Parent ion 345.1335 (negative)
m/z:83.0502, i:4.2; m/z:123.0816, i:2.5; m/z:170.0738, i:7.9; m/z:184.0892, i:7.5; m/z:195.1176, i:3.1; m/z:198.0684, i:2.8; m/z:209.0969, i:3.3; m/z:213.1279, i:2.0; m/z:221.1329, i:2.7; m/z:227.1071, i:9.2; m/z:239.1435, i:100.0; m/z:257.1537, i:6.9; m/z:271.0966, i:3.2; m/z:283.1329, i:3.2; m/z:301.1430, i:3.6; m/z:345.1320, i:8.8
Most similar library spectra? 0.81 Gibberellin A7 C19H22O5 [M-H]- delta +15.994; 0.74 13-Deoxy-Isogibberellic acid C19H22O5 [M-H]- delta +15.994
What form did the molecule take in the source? [M-H]-
Formulas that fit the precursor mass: C14H23ClN4O4 (0.0 ppm), C13H23FN6S2 (-0.5 ppm), C18H17F3N4 (+0.7 ppm), C19H22O6 (-2.5 ppm), C23H22OS (+4.7 ppm); 34 CHNOPSFCl formulas within 5 ppm
Chemical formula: C19H22O6
Detected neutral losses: CO2 (carbon dioxide) to 301.1430
Identify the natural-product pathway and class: Terpenoids; Diterpenoids; Gibberellins
List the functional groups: carboxylic acid, lactone, alcohol
Give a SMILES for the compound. C=C1CC23CC1C(O)CC2C12C=CC(O)C(C)(C(=O)O1)C2C3C(=O)O
Molecule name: Gibberellin A30
Most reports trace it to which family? Rosaceae
Which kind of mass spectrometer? Orbitrap ID-X
Collision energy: NCE 30
